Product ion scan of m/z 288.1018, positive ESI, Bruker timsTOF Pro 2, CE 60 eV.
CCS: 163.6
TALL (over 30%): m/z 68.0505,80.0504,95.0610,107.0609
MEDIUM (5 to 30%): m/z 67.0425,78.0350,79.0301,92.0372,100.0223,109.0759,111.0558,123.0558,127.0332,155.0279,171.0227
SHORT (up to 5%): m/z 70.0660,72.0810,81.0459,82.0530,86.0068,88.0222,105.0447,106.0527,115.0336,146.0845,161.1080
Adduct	[M+H]+
Neutral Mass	287.0940
Formula	C11H17N3O4S
Fragments	155.0279 C6H7N2OS+; 107.0609 C6H7N2+; 95.0610 C5H7N2+; 80.0504 C5H6N+; 68.0505 C4H6N+
Rdbe	5
Smiles	CC(C)C(NS(=O)(=O)c1cnc2n1CCC2)C(=O)O
